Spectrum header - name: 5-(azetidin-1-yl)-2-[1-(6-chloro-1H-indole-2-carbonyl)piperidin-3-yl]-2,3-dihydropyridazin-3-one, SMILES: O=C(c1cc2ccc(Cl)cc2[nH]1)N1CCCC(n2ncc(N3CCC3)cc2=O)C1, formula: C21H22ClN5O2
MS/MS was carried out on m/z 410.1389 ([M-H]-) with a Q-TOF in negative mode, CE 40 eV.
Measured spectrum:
- major, above 30% of base peak: 150.0674 [C7H8N3O-], 259.0647 [C14H12ClN2O-]
- moderate, 5-30%: 122.0357 [C5H4N3O-], 150.0113 [C8H5ClN-]
- minor, below 5%: 121.0287, 231.0707 [C13H12ClN2-]
CCS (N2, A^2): 186.1
